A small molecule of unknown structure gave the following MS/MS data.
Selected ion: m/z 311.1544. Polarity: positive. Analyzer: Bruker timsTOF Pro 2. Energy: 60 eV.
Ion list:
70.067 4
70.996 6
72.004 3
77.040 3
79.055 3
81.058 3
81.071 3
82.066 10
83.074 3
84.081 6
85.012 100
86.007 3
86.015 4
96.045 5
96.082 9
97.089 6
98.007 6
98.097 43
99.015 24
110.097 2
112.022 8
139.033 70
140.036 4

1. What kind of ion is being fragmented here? [M+H]+
2. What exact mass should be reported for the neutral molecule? 310.1463
3. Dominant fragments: 139.033 C6H7N2S+, 98.097 C6H12N+, 96.082 C6H10N+, 84.081 C5H10N+, 82.066 C5H8N+
4. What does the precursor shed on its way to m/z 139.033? C8H16N2O2
5. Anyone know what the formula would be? C14H22N4O2S
6. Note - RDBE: 6
7. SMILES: COC1(C)CCCN(C(=O)NCc2nnc(C3CC3)s2)C1
